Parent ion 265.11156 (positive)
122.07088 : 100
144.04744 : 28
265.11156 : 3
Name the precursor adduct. [M]+
Molecular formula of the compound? C12H17N4OS+
Formula, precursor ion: C12H17N4OS+
What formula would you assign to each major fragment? 144.04744 C6H10NOS+, 122.07088 C6H8N3+
Key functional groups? alcohol; thiazole; pyrimidine
SMILES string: Cc1ncc(C[n+]2csc(CCO)c2C)c(N)n1
Title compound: thiamine
Documented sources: Escherichia coli, Homo sapiens and others
Which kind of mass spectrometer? Orbitrap ID-X
Which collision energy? NCE 15
